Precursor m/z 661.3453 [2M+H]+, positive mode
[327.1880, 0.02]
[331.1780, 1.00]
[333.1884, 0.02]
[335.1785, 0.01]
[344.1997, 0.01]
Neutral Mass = 330.1692
Formula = C17H22N4O3
Fragments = 331.1780 C17H23N4O3+
Instrument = Bruker timsTOF Pro 2
Collision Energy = 20 eV
Ccs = 259.0
